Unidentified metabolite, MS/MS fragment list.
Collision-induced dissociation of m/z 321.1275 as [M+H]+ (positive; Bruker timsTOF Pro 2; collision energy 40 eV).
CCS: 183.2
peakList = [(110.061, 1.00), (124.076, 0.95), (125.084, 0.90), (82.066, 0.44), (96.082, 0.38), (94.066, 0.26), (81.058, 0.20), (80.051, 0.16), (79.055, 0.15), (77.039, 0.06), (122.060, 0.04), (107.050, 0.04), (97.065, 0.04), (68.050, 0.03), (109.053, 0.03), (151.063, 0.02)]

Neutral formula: C16H20N2O3S. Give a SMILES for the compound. c1(COc2ccc(NC(=O)CSC)cc2)ncc(C(C)C)o1.
